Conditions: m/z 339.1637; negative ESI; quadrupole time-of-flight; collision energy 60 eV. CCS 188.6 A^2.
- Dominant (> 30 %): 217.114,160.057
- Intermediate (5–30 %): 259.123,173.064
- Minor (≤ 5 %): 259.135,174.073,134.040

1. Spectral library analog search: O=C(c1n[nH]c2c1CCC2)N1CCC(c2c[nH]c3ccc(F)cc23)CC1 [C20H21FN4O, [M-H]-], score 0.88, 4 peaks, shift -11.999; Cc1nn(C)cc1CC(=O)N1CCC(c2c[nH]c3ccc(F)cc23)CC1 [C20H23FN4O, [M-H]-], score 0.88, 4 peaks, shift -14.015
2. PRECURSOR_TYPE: [M-H]-
3. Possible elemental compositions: C13H29ClN4O2S (+2.9 ppm), C19H21FN4O (+3.0 ppm), C11H25FN6O3S (+5.0 ppm), C16H31ClFO2P (-7.2 ppm); 41 CHNOPSFCl formulas within 10 ppm
4. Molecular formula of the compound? C19H21FN4O
5. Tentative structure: O=C(CCc1c[nH]cn1)N1CCC(c2c[nH]c3cc(F)ccc23)CC1
